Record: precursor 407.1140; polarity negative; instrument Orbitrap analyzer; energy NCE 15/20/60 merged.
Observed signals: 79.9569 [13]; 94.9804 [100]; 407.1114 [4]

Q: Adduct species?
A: [M+Cl]-
Q: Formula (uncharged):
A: C19H16N8O
Q: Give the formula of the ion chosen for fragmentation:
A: C19H16ClN8O-
Q: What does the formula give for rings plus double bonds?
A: 16
